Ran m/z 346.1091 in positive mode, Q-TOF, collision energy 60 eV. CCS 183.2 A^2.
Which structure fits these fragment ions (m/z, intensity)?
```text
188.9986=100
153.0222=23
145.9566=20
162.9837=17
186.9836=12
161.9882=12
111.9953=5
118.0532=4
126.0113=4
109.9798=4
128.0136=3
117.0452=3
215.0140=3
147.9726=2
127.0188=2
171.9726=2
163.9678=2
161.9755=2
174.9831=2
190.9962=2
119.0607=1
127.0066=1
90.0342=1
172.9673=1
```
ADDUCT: [M+H]+
FORMULA: C15H21Cl2N3O2
SMILES: CCCCC(O)C(=O)N1CCN(c2ncc(Cl)cc2Cl)CC1
